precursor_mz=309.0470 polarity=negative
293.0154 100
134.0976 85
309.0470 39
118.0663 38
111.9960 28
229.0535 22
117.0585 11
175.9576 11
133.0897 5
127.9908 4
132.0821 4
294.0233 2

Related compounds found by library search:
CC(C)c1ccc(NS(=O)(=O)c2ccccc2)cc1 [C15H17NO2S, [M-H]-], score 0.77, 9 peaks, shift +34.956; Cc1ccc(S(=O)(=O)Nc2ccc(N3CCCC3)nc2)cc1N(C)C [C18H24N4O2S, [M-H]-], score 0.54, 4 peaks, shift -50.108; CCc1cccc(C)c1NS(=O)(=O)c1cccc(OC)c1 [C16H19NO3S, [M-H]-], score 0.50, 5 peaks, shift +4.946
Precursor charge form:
[M-H]-
Candidate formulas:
C14H15ClN2O2S (0.0 ppm), C12H17ClFO4P (+1.9 ppm), C8H15F4N2O2PS (+4.8 ppm); 43 CHNOPSFCl formulas within 5 ppm
Elemental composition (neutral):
C14H15ClN2O2S
Which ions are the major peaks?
293.0154 C13H10ClN2O2S-; 134.0976 C9H12N-; 118.0663 C8H8N-; 117.0585 C8H7N-; 111.9960 C5H3ClN-
What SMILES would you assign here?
CC(C)c1ccc(NS(=O)(=O)c2ccc(Cl)nc2)cc1
MS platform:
Orbitrap ID-X, MSn scans merged into one pseudo-MS2
Energy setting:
NCE 20/40/60 merged
